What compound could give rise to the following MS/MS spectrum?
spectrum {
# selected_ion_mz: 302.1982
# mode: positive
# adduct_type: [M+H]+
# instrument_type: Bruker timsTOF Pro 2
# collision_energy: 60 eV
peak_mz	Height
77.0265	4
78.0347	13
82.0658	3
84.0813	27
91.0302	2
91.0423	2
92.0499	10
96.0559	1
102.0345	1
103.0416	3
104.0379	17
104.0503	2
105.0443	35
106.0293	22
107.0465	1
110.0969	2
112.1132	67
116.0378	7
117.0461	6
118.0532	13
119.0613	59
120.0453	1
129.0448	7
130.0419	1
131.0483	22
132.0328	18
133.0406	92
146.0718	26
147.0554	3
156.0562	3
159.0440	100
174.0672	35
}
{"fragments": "159.0440 C8H5N3O+; 133.0406 C7H5N2O+; 112.1132 C7H14N+", "formula": "C16H23N5O", "groups": "amide; tertiary amine; piperidine; pyrazole", "smiles": "CCN1CCCC(NC(=O)c2c[nH]cc2-c2cnn(C)c2)C1", "name": "N-(1-ethylpiperidin-3-yl)-4-(1-methyl-1H-pyrazol-4-yl)-1H-pyrrole-3-carboxamide"}
